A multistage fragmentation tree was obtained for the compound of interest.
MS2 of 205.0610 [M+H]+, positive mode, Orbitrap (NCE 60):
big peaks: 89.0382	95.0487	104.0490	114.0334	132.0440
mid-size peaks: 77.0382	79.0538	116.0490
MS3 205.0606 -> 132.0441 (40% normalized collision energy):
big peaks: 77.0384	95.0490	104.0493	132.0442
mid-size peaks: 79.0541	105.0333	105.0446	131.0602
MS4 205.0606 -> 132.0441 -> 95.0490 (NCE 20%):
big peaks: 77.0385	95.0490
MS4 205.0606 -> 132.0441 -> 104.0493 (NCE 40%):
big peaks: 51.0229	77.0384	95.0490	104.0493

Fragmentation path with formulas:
C10H9N2O3+ -(C2H3NO2)-> C8H6NO+ -(CO)-> C7H6N+
Molecular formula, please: C10H8N2O3
2D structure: O=C(O)C1=NNC(=O)C1c1ccccc1
